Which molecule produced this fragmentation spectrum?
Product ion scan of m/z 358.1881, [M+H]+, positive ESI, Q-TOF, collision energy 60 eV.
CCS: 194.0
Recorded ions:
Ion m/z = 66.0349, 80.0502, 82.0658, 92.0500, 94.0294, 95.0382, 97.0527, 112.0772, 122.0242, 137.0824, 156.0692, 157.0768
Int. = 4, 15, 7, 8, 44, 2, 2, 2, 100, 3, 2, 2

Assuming [M+H]+, what neutral mass results? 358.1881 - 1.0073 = 357.1808 Da.
The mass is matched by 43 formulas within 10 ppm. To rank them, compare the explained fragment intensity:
C15H24FN5O4 -1.1 ppm, 100%
C18H23N5O3 +2.1 ppm, 100%
C12H24N9O2P +4.9 ppm, 100%
Fragment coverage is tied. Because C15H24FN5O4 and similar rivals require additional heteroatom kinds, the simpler C18H23N5O3 is chosen (+2.1 ppm; RDBE 10).
Annotated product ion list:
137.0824 C6H9N4+, loss of C12H15NO3
122.0242 C6H4NO2+, loss of C12H20N4O
94.0294 C5H4NO+, loss of C13H20N4O2
92.0500 C6H6N+, loss of C12H18N4O3
82.0658 C5H8N+, loss of C13H16N4O3
80.0502 C5H6N+, loss of C13H18N4O3
66.0349 C4H4N+, loss of C14H20N4O3
The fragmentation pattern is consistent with COC1CN(C(=O)c2ccc(OC3CCCC3)nc2)CC1c1c[nH]nn1, formula C18H23N5O3.
